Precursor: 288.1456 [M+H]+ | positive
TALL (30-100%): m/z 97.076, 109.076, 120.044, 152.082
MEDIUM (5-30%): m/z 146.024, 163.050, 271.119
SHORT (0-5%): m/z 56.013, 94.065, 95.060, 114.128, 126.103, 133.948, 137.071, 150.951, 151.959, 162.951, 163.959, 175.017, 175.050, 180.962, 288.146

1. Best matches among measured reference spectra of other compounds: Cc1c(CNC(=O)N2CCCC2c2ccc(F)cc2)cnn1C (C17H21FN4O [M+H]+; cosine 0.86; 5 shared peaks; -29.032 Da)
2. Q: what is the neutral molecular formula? C14H17N5O2
3. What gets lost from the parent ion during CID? H3N (ammonia) to 271.119
4. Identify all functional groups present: amide, urea, benzene ring, pyrazole
5. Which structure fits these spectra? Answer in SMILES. Cc1cc(CNC(=O)Nc2ccc(C(N)=O)cc2)n(C)n1
6. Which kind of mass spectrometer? Orbitrap ID-X
7. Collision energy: NCE 30
